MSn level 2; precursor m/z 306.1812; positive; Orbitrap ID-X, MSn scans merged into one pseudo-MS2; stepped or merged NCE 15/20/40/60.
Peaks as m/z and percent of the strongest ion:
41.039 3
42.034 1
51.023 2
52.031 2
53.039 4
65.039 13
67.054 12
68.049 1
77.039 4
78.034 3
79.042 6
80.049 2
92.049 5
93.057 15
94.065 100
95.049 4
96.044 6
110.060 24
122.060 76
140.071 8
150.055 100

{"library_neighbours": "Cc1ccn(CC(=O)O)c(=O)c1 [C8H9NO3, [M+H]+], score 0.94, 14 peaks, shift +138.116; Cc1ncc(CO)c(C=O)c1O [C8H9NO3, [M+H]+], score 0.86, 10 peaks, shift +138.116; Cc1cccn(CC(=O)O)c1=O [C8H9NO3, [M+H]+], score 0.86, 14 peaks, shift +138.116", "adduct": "[M+H]+", "neutral_mass": "305.1739", "candidate_formulas": "C16H23N3O3 (-0.1 ppm), C14H25F2N3S (+0.6 ppm), C11H24ClN7O (+2.7 ppm), C10H24N7O2P (+3.3 ppm), C11H23F4N3O2 (+4.2 ppm); 8 CHNOPSFCl formulas within 5 ppm", "formula": "C16H23N3O3", "fragments": "150.055 C8H8NO2+, 122.060 C7H8NO+, 94.065 C6H8N+", "smiles": "Cc1ccn(CC(=O)N2CCNC(=O)C2CC(C)C)c(=O)c1"}
